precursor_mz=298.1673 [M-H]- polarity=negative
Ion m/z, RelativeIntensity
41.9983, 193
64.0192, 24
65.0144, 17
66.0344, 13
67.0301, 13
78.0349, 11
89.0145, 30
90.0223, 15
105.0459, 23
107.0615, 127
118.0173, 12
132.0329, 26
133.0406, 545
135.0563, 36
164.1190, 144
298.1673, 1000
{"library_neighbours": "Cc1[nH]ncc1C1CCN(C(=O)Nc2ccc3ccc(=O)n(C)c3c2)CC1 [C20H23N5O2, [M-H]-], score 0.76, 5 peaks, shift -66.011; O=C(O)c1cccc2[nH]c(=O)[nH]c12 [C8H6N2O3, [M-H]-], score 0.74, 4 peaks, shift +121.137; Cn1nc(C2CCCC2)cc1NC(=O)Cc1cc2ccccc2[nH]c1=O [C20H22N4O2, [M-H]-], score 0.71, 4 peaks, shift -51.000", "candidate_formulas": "C16H21N5O (-0.1 ppm), C12H26FNO6 (+0.5 ppm), C13H22FN5O2 (-3.9 ppm), C15H25NO5 (+4.4 ppm); 8 CHNOPSFCl formulas within 5 ppm", "formula": "C16H21N5O", "fragments": "164.1190 C9H14N3-; 135.0563 C7H7N2O-; 133.0406 C7H5N2O-; 107.0615 C6H7N2-; 89.0145 C5HN2-; 41.9983 CNO-", "diagnostic_ions": "41.9983 = cyanate", "groups": "urea, pyridine, pyrrolidine, pyrazole", "smiles": "Cc1cc(NC(=O)N2CCC(Cc3cnn(C)c3)C2)ccn1", "instrument": "Orbitrap ID-X, MSn scans merged into one pseudo-MS2", "collision_energy": "stepped or merged NCE 20/40/45/60"}
